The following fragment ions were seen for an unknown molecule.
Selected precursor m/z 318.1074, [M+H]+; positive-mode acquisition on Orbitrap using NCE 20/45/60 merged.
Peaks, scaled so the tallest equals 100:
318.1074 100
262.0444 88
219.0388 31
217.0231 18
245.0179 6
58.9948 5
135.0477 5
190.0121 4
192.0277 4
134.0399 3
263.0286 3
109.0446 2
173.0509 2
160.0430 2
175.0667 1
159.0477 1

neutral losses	C4H8 (butene) to 262.0444
formula	C16H16FN3OS
groups	amide; benzene ring; imidazole; thiazole; aryl fluoride
smiles	CC(C)(C)NC(=O)c1csc2nc(-c3ccc(F)cc3)cn12
